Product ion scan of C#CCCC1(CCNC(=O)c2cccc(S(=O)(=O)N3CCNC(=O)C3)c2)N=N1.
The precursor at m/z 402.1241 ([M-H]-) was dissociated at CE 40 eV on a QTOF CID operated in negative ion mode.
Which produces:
77.0401 : 8 <C6H5->
102.0344 : 18 <C7H4N->
107.0602 : 12 <C6H7N2->
119.0485 : 9 <C8H7O->
119.0612 : 5 <C7H7N2->
120.0461 : 100 <C7H6NO->
132.0457 : 20 <C8H6NO->
136.0425 : 7
141.0013 : 65 <C6H5O2S->
163.0183 : 37 <C4H7N2O3S->
172.0775 : 8
184.0068 : 60 <C7H6NO3S->
196.0061 : 9 <C8H6NO3S->
212.1067 : 16
276.0672 : 12
276.0715 : 7 <C14H14NO3S->
Collision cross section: 185.8
